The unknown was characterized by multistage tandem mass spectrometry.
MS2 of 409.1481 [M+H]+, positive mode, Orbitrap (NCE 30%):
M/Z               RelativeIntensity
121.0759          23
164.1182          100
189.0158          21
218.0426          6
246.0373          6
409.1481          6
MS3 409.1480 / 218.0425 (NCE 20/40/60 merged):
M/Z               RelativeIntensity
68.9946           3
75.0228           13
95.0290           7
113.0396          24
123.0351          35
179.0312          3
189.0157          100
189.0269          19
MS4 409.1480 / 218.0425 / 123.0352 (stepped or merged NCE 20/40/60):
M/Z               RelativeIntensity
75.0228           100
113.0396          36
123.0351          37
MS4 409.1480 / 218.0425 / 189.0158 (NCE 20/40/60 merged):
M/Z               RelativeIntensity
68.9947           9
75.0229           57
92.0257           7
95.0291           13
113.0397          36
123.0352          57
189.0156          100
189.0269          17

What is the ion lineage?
C19H20F3N4O3+, minus C10H13N3O gives C9H7F3NO2+, minus CH3N gives C8H4F3O2+
Question: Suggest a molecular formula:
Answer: C19H19F3N4O3
Question: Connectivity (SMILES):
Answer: O=C(NCC(=O)N1CCN(c2ccccn2)CC1)c1ccc(OC(F)(F)F)cc1
Question: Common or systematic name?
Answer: N-{2-OXO-2-[4-(PYRIDIN-2-YL)PIPERAZIN-1-YL]ETHYL}-4-(TRIFLUOROMETHOXY)BENZAMIDE
